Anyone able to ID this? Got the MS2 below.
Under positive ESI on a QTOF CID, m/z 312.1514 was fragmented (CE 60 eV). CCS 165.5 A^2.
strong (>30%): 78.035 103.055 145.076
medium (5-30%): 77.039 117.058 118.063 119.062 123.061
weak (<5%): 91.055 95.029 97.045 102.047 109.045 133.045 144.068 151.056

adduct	[M+H]+
formula	C18H18FN3O
smiles	CC(NC1CCOc2ccc(F)cc21)c1cn2ccccc2n1
